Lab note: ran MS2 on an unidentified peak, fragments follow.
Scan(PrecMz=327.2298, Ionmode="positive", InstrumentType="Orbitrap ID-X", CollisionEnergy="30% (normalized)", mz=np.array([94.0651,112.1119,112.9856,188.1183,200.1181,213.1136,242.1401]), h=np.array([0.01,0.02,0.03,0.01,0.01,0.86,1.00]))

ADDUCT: [M+H]+
PRECURSOR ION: C18H27N6+
FORMULA: C18H26N6
SMILES: CCCCN1CN=C(Nc2nc(C)c3cc(CC)ccc3n2)NC1
NAME: N-(5-butyl-1,4,5,6-tetrahydro-1,3,5-triazin-2-yl)-6-ethyl-4-methylquinazolin-2-amine
